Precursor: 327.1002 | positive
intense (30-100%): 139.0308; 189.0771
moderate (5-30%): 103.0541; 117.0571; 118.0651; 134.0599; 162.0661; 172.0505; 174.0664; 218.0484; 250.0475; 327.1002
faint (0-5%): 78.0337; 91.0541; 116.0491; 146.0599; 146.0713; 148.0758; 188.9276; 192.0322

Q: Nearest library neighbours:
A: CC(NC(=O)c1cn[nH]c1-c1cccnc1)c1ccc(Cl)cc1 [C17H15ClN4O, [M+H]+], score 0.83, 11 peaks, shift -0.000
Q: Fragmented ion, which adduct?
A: [M+H]+
Q: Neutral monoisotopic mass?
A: 326.0934
Q: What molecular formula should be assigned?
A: C17H15ClN4O
Q: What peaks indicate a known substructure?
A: 91.0541 = benzyl/tropylium
Q: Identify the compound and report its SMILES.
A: CC(NC(=O)c1ccc(-n2cccn2)nc1)c1ccc(Cl)cc1
Q: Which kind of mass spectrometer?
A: Orbitrap ID-X
Q: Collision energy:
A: NCE 45%
